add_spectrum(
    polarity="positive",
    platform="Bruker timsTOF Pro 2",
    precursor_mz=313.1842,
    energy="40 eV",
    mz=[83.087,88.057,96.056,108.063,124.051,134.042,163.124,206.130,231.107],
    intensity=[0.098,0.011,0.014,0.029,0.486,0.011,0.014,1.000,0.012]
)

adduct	[M+H]+
neutral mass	312.1762
formula	C15H22F2N4O
smiles	c1(C2CCCCC2)nn(C)cc1NC(=O)N1CCC(F)(F)C1
name	N-(3-cyclohexyl-1-methyl-1H-pyrazol-4-yl)-3,3-difluoropyrrolidine-1-carboxamide
